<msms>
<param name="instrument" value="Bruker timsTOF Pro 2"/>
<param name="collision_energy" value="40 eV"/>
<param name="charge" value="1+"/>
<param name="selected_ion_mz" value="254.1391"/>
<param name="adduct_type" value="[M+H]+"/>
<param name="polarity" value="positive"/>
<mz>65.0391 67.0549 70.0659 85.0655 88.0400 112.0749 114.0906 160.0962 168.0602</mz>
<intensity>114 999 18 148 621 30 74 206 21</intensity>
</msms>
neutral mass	253.1314
precursor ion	C13H20NO4+
fragments	160.0962 C7H14NO3+, 88.0400 C3H6NO2+, 85.0655 C5H9O+, 67.0549 C5H7+, 65.0391 C5H5+
formula	C13H19NO4
rdbe	5
groups	carboxylic acid, amide
smiles	O=C(O)CN(C(=O)C1CC=CC1)C1CCOCC1
